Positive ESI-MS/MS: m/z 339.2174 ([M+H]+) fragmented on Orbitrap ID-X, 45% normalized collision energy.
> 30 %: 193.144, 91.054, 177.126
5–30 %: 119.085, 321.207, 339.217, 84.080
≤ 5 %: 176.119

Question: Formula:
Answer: C20H26N4O
Question: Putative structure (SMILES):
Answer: CCC(C(=O)NCc1nccc(N2CCCCC2)n1)c1ccccc1
